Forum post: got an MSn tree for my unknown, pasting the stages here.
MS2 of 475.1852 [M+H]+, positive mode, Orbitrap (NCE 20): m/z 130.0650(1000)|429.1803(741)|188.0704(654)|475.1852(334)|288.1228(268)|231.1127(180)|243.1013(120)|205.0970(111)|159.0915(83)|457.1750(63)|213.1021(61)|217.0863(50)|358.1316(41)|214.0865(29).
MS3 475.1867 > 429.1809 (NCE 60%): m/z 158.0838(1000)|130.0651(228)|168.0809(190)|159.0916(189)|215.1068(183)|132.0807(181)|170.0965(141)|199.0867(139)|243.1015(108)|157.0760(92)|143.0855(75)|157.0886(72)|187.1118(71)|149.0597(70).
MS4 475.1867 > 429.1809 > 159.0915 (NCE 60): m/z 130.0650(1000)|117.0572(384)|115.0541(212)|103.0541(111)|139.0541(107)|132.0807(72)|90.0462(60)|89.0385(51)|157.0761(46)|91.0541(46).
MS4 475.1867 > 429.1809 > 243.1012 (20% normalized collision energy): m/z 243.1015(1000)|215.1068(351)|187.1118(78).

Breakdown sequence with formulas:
C27H27N2O6+ -(CH2O2)-> C26H25N2O4+ -(C16H14O4)-> C10H11N2+
C27H27N2O6+ -(CH2O2)-> C26H25N2O4+ -(C11H10N2O)-> C15H15O3+
Formula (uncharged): C27H26N2O6
What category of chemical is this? Carboxylic acids and derivatives
Resolved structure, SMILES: CC(Oc1ccc2c3c(c(=O)oc2c1)CCCC3)C(=O)NC(Cc1c[nH]c2ccccc12)C(=O)O
